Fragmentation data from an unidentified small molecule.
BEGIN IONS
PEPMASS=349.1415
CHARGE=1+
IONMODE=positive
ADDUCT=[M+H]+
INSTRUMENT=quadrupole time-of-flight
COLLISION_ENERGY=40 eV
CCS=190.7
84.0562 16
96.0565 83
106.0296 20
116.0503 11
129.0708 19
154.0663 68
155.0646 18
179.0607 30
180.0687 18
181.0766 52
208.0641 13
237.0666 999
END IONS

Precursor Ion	C18H17N6O2+
Formula	C18H16N6O2
Rdbe	14
Groups	amide, benzene ring, furan, pyrazole
Smiles	c1ccccc1-n1nc(-c2ccco2)cc1C(=O)NCc1nncn1C
